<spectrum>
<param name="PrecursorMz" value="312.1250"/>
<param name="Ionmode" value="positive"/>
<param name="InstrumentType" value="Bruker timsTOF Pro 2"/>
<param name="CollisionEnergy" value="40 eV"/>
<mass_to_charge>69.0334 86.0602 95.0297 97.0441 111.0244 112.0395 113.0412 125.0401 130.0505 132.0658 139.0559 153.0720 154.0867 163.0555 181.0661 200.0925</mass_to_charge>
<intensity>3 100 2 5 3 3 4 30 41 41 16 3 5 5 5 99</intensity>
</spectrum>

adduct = [M+H]+
neutral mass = 311.1169
formula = C15H18FNO5
fragments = 132.0658 C5H10NO3+, 130.0505 C5H8NO3+, 86.0602 C4H8NO+
smiles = C1COCC(C(=O)O)N1C(=O)CCCOc1ccccc1F
